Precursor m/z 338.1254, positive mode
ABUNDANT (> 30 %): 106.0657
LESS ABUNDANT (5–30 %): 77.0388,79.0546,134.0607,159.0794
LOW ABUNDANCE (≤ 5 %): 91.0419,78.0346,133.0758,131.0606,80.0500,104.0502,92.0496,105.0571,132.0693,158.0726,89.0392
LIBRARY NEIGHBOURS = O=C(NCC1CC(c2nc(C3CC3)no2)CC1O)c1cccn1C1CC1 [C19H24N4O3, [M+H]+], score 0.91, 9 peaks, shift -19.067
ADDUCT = [M+H]+
FORMULA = C17H15N5O3
PRECURSOR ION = C17H16N5O3+
SMILES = Cc1ccc(C(=O)Nc2ccnn2-c2ccc([N+](=O)[O-])cc2)c(C)n1
INSTRUMENT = Bruker timsTOF Pro 2
COLLISION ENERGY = 60 eV
CCS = 174.6
